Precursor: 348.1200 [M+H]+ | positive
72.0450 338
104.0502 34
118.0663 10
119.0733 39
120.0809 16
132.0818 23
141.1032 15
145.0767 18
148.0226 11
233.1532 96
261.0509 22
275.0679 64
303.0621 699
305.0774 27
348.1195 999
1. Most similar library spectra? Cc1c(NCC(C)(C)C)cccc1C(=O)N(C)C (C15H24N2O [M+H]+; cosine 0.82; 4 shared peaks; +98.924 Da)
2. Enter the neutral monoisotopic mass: 347.1115
3. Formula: C14H19F2N3O3S
4. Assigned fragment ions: 303.0621 C12H13F2N2O3S+, 275.0679 C11H13F2N2O2S+, 119.0733 C8H9N+, 72.0450 C3H6NO+
5. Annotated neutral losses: C2H7N (dimethylamine or ethylamine) to 303.0621
6. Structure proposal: CN(C)C(=O)N1CCN(c2ccccc2S(=O)(=O)C(F)F)CC1
7. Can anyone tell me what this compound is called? 4-(2-difluoromethanesulfonylphenyl)-N,N-dimethylpiperazine-1-carboxamide
8. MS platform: Bruker timsTOF Pro 2
9. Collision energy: stepped 20/40/60 eV
10. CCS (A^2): 171.3
